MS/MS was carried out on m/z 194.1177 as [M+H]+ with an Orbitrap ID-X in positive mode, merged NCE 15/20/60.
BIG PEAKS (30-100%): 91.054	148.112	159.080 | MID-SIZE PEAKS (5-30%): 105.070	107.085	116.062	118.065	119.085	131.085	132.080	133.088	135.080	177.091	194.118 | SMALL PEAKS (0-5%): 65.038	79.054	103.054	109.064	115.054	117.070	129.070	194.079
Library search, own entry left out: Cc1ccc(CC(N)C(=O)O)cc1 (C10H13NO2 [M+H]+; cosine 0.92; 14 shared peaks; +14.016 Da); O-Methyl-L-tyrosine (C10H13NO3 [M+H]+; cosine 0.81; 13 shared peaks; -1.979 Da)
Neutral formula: C11H15NO2
Loss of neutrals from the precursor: H3N (ammonia) to 177.091; CH2O2 (formic acid (or H2O + CO)) to 148.112
Signature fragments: 91.054 = benzyl/tropylium
How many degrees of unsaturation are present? 5
Candidate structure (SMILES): Cc1ccc(CC(N)C(=O)O)cc1C
